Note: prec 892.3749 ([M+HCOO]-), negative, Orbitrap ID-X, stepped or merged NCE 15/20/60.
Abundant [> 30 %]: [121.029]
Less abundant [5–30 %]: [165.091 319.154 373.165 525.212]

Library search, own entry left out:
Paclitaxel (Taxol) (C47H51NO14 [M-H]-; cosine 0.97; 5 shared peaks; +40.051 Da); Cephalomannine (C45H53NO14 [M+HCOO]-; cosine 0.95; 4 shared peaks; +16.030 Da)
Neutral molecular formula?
C46H57NO14
Predicted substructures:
ester, amide, ketone, alcohol, benzene ring
Compound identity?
Taxol C
In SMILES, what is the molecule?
CCCCCC(=O)NC(c1ccccc1)C(O)C(=O)OC1CC2(O)C(OC(=O)c3ccccc3)C3C4(OC(C)=O)COC4CC(O)C3(C)C(=O)C(OC(C)=O)C(=C1C)C2(C)C
Top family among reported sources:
Taxaceae
